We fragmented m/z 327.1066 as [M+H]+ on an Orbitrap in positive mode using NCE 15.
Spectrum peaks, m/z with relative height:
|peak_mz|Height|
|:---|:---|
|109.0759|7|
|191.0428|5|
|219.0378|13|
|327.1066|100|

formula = C14H13F3N4O2
fragments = 219.0378 C8H6F3N2O2+; 191.0428 C7H6F3N2O+; 109.0759 C6H9N2+
smiles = CC(C(=O)NCc1ccncc1)n1nc(C(F)(F)F)ccc1=O
